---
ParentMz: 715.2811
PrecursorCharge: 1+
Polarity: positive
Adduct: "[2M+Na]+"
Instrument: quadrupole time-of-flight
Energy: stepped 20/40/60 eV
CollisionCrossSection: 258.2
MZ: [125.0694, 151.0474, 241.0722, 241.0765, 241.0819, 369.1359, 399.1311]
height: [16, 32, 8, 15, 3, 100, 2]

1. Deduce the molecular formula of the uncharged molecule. C17H22N4O2S
2. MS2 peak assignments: 125.0694 C4H10N2NaO+
3. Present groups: amide, urea, benzene ring, thiazole
4. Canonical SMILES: CC(=O)NCCNC(=O)Nc1nc(C)c(Cc2cccc(C)c2)s1
